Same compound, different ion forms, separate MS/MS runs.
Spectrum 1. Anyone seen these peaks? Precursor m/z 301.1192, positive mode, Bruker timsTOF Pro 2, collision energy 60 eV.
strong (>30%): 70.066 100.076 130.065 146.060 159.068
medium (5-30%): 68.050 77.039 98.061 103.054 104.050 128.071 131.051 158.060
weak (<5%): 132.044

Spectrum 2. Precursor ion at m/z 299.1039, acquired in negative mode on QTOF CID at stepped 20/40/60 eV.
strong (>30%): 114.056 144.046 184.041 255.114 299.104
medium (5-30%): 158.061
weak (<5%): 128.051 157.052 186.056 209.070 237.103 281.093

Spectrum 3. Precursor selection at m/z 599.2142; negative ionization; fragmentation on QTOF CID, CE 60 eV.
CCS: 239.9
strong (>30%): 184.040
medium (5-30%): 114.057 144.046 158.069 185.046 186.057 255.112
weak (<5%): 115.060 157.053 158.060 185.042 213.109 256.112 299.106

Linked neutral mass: 300.1119 from 301.1192 as [M+H]+, 300.1112 from 299.1039 as [M-H]-, 300.1107 from 599.2142 as [2M-H]-
FORMULA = C16H16N2O4
FRAGMENTS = from the [M+H]+ precursor, 159.068 C10H9NO+, 146.060 C9H8NO+, 130.065 C9H8N+, 100.076 C5H10NO+, 70.066 C4H8N+
SMILES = O=C(O)C1CCCN1C(=O)Cn1ccc(=O)c2ccccc21
